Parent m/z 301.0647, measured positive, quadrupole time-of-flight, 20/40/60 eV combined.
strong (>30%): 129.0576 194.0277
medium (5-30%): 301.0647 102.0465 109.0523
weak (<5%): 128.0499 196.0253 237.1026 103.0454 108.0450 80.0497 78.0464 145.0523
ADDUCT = [M+H]+
NEUTRAL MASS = 300.0569
PRECURSOR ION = C15H13N2O3S+
FRAGMENTS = 194.0277 C9H8NO2S+; 129.0576 C9H7N+; 109.0523 C6H7NO+
FORMULA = C15H12N2O3S
RDBE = 11
GROUPS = phenol; aniline nitrogen; sulfonamide; benzene ring; pyridine
SMILES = O=S(=O)(Nc1ccccc1O)c1cccc2ncccc12
